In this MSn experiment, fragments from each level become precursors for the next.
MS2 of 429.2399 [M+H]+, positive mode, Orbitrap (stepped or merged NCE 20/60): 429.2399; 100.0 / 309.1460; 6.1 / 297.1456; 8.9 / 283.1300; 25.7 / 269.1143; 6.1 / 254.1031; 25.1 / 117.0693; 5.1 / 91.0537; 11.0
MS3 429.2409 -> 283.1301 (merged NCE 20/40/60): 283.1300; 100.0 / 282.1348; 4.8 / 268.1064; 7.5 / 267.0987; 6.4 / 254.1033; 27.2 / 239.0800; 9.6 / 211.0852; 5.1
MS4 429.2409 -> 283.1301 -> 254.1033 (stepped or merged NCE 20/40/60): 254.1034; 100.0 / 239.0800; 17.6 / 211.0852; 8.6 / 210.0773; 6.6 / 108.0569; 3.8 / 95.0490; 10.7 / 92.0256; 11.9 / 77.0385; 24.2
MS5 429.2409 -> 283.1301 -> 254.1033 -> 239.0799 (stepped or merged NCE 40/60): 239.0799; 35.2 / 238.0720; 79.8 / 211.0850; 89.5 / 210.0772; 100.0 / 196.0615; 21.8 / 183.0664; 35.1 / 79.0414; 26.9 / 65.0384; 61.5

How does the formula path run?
C25H29N6O+ -(C11H14)-> C14H15N6O+ -(CH3N)-> C13H12N5O+ -(CH3)-> C12H9N5O+
FORMULA: C25H28N6O
SMILES: n1(C)ncc2c(Nc3ccc(OC)cc3)nc(N3CCC(Cc4ccccc4)CC3)nc21
NAME: 6-(4-benzylpiperidin-1-yl)-N-(4-methoxyphenyl)-1-methyl-1H-pyrazolo[3,4-d]pyrimidin-4-amine
